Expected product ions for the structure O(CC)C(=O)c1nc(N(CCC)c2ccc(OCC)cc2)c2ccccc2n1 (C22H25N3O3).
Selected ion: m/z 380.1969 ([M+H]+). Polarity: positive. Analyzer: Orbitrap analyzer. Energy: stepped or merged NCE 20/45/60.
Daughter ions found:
Product m/z;Int. (%);ion
380.1968;100;C22H26N3O3+
324.1706;14;C19H22N3O2+
308.1760;15;C19H22N3O+
306.1603;9;C19H20N3O+
264.1132;10;C16H14N3O+
236.0820;34;
178.1227;38;C11H16NO+
150.0913;15;C9H12NO+
